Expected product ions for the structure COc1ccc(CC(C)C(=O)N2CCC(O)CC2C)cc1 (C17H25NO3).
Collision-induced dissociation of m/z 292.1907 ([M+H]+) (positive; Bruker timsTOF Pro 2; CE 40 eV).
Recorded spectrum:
> 30 %: 121.065 [C8H9O+] | 5–30 %: 149.097 [C10H13O+]	98.097 [C6H12N+] | ≤ 5 %: 116.107 [C6H14NO+]	91.055 [C7H7+]
